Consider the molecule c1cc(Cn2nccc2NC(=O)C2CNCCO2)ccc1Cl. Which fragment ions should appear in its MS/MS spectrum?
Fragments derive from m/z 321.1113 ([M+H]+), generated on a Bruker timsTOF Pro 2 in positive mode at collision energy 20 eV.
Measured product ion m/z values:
208.0639   100
321.1123   74
125.0159   53
86.0603   24
220.0634   21
Collision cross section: 170.4
